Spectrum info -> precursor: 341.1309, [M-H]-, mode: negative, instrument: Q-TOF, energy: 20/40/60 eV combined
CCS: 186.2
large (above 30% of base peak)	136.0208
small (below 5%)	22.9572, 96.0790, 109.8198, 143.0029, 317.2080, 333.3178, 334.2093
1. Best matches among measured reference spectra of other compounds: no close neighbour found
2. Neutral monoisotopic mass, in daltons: 342.1380
3. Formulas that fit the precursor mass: C19H19FN2O3 (+0.6 ppm), C10H22N4O9 (-1.5 ppm), C9H20ClF5N6 (+6.9 ppm); 65 CHNOPSFCl formulas within 10 ppm
4. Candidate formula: C19H19FN2O3
5. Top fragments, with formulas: 136.0208 C7H3FNO-
6. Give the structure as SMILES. CC(C)(Cc1ccc(O)cc1)C(=O)NCc1noc2ccc(F)cc12
